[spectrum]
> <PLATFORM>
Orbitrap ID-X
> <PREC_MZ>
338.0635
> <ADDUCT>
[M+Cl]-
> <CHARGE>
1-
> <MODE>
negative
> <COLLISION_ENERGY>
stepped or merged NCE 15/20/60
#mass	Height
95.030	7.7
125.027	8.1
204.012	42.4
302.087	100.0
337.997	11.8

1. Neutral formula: C13H18FNO4S
2. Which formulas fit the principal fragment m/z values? 302.087 C13H17FNO4S-
3. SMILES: C1CCC(O)(CNS(=O)(=O)c2cc(F)ccc2OC)C1
